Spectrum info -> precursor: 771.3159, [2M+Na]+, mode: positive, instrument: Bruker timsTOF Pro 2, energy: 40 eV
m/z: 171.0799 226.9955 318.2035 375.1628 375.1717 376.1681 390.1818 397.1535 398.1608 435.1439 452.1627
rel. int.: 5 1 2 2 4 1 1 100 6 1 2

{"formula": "C23H22N2O3", "fragments": "397.1535 C23H22N2NaO3+, 171.0799 C12H11O+", "groups": "amide; lactam; methoxy; benzene ring", "smiles": "COc1ccc2cc(CN(C)C(=O)c3ccc4c(c3)CCC(=O)N4)ccc2c1"}
